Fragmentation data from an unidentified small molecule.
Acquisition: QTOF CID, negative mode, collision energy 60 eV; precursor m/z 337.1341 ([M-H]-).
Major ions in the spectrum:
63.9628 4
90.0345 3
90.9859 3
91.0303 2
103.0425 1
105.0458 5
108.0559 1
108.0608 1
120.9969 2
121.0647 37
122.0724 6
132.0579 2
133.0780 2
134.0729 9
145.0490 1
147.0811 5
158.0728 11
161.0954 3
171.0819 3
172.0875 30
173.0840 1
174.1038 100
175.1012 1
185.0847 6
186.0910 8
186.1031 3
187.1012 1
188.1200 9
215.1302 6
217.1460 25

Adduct [M-H]- -> M = 337.1341 + 1.0073 = 338.1414 Da
Formula: C15H22N4O3S, +0.3 ppm, RDBE 7 (one of 53 candidates at 10 ppm).
Taking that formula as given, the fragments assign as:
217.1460 C12H17N4-, loss of C3H4O3S
188.1200 C11H14N3-, loss of C4H7NO3S
174.1038 C10H12N3-, loss of C5H9NO3S
172.0875 C10H10N3-, loss of C5H11NO3S
158.0728 C9H8N3-, loss of C6H13NO3S
Fragment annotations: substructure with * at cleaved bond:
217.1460 *N1CC(c2nc(C3CC3)n[nH]2)C(C2CC2)C1
174.1038 *C(c1nc(C2CC2)n[nH]1)C(*)C1CC1
172.0875 *C(c1nc(C2CC2)n[nH]1)C(*)C1CC1
This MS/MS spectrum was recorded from O=S(=O)(C1COC1)N1CC(c2nc(C3CC3)n[nH]2)C(C2CC2)C1, which has the formula C15H22N4O3S.
